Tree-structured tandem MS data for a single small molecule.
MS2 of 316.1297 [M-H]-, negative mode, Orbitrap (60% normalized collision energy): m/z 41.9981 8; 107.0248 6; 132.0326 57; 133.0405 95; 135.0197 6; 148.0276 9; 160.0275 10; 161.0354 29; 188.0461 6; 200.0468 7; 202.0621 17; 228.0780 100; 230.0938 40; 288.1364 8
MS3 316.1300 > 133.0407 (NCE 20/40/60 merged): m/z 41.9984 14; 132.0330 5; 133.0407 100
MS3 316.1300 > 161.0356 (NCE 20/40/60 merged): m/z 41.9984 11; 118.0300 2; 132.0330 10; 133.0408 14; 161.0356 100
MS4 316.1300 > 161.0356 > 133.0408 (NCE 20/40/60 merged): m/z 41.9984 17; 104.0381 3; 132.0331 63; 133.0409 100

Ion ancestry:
C16H18N3O4- -(C9H13NO3)-> C7H5N2O-
C16H18N3O4- -(C8H13NO2)-> C8H5N2O2- -(CO)-> C7H5N2O-
Formula: C16H19N3O4
Smiles: OC(C)(C)C1CCCN1C(=O)c1ccc2[nH]c(=O)c(=O)[nH]c2c1
